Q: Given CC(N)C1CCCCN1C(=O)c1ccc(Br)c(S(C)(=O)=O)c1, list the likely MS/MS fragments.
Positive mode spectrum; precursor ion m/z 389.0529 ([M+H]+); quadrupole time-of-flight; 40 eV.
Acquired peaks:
<pre>
95.086;41 <C7H11+>
112.113;36 <C7H14N+>
260.922;100 <C8H6BrO3S+>
293.042;3 <C14H16BrNO+>
372.026;40 <C15H19BrNO3S+>
389.056;3 <C15H22BrN2O3S+>
</pre>
